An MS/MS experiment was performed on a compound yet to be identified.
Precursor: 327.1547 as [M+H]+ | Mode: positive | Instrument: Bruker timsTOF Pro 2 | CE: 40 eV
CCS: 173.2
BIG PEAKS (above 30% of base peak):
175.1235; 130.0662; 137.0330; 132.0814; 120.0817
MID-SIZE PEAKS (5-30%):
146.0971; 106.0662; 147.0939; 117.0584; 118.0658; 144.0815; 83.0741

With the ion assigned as [M+H]+, the free molecule has mass 327.1547 - 1.0073 = 326.1474.
Candidates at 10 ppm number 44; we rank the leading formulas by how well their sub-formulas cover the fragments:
C15H22N2O6 -1.1 ppm, 100%
C14H17F3N6 +2.3 ppm, 100%
C11H19ClN10 -2.6 ppm, 100%
C16H18N6O2 -5.2 ppm, 100%
C11H18N8O4 +7.1 ppm, 100%
On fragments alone C14H17F3N6 and C15H22N2O6 are a draw. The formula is C14H17F3N6 (+2.3 ppm, RDBE 8).
My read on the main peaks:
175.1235 C11H15N2+, loss of C3H3F3N4
147.0939 C9H11N2+, loss of C5H7F3N4
146.0971 C10H12N+, loss of C4H6F3N5
144.0815 C10H10N+, loss of C4H8F3N5
132.0814 C9H10N+, loss of C5H8F3N5
130.0662 C9H8N+, loss of C5H10F3N5
120.0817 C8H10N+, loss of C6H8F3N5
118.0658 C8H8N+, loss of C6H10F3N5
106.0662 C7H8N+, loss of C7H10F3N5
Compound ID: 4-(1-{[1-(2,2,2-trifluoroethyl)-1H-1,2,3,4-tetrazol-5-yl]methyl}piperidin-3-yl)pyridine; molecular formula C14H17F3N6; SMILES C(c1nnnn1CC(F)(F)F)N1CCCC(c2ccncc2)C1
